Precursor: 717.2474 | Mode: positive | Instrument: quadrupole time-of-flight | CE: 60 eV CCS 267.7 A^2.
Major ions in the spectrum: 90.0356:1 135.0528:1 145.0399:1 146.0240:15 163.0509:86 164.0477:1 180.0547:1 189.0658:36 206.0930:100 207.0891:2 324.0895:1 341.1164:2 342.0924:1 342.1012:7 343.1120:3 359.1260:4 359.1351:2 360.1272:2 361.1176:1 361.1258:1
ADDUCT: [2M+H]+
NEUTRAL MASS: 358.1197
FORMULA: C18H19ClN4O2
GROUPS: amide, secondary amine, urea, benzene ring, piperazine, aryl chloride
SMILES: NC(=O)Nc1cccc(C(=O)N2CCNCC2c2cccc(Cl)c2)c1
